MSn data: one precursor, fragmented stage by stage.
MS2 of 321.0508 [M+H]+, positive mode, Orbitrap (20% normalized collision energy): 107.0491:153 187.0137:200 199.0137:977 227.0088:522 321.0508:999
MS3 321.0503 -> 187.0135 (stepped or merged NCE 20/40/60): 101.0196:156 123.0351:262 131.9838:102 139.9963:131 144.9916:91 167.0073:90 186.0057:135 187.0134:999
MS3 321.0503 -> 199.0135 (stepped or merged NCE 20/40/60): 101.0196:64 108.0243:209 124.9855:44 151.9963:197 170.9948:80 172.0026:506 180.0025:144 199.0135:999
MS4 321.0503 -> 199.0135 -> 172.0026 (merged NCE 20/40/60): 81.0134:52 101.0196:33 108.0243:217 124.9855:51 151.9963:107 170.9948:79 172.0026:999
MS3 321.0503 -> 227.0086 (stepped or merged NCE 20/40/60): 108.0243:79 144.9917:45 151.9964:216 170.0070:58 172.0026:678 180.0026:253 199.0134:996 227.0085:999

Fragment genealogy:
C15H11F2N2O2S+ -(C8H6O2)-> C7H5F2N2S+
C15H11F2N2O2S+ -(C7H6O2)-> C8H5F2N2S+ -(CHN)-> C7H4F2NS+
C15H11F2N2O2S+ -(C6H6O)-> C9H5F2N2OS+
Composition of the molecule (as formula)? C15H10F2N2O2S
Which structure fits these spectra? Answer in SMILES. O=C(COc1ccccc1)Nc1nc2c(F)cc(F)cc2s1
